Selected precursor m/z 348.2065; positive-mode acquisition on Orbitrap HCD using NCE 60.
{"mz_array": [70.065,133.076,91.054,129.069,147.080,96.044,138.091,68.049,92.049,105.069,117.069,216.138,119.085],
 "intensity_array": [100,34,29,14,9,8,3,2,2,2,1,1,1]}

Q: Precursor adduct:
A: [M+H]+
Q: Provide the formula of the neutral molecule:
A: C22H25N3O
Q: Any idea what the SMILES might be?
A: Cc1nc2ccccc2n1C1CCN(C(=O)CCCc2ccccc2)C1
